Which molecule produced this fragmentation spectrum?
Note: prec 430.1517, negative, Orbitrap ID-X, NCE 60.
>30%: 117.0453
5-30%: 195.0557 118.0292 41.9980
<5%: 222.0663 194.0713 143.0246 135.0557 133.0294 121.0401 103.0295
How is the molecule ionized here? [M-H]-. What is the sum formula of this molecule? C23H21N5O4. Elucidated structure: COc1ccccc1C=NNC(=O)c1cccc(C(=O)NN=Cc2ccccc2OC)n1.
